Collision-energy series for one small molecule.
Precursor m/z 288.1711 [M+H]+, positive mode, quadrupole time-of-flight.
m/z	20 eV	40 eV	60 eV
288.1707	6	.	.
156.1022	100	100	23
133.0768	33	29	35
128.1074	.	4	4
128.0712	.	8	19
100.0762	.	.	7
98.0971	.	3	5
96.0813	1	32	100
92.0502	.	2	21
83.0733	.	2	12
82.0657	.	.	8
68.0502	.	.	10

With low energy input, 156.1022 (C8H14NO2+) is the prominent product ion; with high energy input, 96.0813 (C6H10N+) is.
Fragment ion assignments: 156.1022 C8H14NO2+; 133.0768 C8H9N2+; 128.0712 C6H10NO2+; 96.0813 C6H10N+; 92.0502 C6H6N+; 83.0733 C5H9N+; 68.0502 C4H6N+. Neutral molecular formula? C16H21N3O2. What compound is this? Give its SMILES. COC(=O)CN1CCCCC1c1nc2ccccc2n1C.
